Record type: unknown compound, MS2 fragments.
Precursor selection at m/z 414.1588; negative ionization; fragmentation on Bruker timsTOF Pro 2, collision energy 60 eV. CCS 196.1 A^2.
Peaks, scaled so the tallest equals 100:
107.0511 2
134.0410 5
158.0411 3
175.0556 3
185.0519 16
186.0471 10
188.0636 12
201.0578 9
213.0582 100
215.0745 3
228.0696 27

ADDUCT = [M+HCOO]-
FORMULA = C19H20FN5O2
GROUPS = alcohol; aniline nitrogen; benzene ring; aryl fluoride
SMILES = C1(O)C(O)C2CC(CNc3ccc4nnc(-c5ccc(F)cc5)n4n3)C1C2
